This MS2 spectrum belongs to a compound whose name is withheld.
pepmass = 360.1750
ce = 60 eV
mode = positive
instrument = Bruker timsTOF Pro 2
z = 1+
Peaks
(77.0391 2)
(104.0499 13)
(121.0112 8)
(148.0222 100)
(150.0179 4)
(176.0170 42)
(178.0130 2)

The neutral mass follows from [M+H]+ as 360.1750 - 1.0073 = 359.1677 Da.
Within 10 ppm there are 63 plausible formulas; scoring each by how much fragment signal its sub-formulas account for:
C12H25N9S2 +0.8 ppm, 72%
C13H24F3N3O5 +2.6 ppm, 83%
C19H25N3O2S +2.7 ppm, 96%
C11H21N9O5 +3.2 ppm, 94%
C14H26ClN7S +5.1 ppm, 96%
C19H25N3O2S and C14H26ClN7S tie on the fragments. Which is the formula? C19H25N3O2S (+2.7 ppm, RDBE 9).
Fragment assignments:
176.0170 C9H6NOS+, loss of C10H20N2O
148.0222 C8H6NS+, loss of C11H20N2O2
Fragment-to-structure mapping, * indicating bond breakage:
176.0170 *C(=O)c1nsc2ccc(C)cc12
148.0222 *c1nsc2ccc(C)cc12
Result: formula C19H25N3O2S, SMILES Cc1ccc2snc(C(=O)N3CCC(N4CCCOCC4)CC3)c2c1
